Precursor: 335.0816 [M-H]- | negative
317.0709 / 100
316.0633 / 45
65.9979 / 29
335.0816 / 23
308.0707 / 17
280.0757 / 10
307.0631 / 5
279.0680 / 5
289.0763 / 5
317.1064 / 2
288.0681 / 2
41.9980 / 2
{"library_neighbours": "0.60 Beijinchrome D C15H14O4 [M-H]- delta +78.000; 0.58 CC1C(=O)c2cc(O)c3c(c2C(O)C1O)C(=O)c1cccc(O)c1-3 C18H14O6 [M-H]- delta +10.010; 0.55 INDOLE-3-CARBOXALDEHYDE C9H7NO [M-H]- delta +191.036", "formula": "C22H12N2O2", "rdbe": "18", "smiles": "N#Cc1cc2ccccc2c(-c2c(O)c(C#N)cc3ccccc23)c1O", "instrument": "Orbitrap ID-X", "collision_energy": "60% (normalized)"}
